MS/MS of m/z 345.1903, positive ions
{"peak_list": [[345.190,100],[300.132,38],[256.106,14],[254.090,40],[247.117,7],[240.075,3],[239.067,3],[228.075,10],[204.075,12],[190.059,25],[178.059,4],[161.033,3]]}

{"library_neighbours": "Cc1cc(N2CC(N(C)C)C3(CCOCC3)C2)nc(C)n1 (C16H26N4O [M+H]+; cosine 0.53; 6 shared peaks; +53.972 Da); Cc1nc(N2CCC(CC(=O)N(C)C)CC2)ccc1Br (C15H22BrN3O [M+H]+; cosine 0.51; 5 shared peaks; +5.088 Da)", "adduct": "[M+H]+", "candidate_formulas": "C16H23F3N4O (+1.8 ppm), C12H25N8O2P (-2.3 ppm), C18H29FO3S (+2.6 ppm), C18H24N4O3 (-5.3 ppm), C17H32Cl2F2 (-5.5 ppm); 44 CHNOPSFCl formulas within 10 ppm", "formula": "C16H23F3N4O", "groups": "tertiary amine, pyrrolidine, pyrimidine, trifluoromethyl", "smiles": "C1COCCC12CN(c1nc(C)cc(C(F)(F)F)n1)CC2N(C)C", "name": "N,N-dimethyl-2-[4-methyl-6-(trifluoromethyl)pyrimidin-2-yl]-8-oxa-2-azaspiro[4.5]decan-4-amine", "instrument": "Bruker timsTOF Pro 2", "collision_energy": "20/40/60 eV combined", "ccs": "182.7"}
